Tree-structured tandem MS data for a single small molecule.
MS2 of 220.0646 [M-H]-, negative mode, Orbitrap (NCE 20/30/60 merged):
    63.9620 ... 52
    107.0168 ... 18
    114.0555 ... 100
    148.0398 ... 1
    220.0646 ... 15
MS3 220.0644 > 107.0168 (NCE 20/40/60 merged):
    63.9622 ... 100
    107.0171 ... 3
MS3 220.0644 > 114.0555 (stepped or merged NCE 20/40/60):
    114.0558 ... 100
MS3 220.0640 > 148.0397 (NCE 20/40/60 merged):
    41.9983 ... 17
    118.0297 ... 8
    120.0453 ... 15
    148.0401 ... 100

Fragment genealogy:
C8H14NO4S- -(C5H7NO2)-> C3H7O2S-
C8H14NO4S- -(C3H6O2S)-> C5H8NO2-
Formula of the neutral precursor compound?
C8H15NO4S
Structure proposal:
CCCS(=O)(=O)N1CCCC1C(=O)O
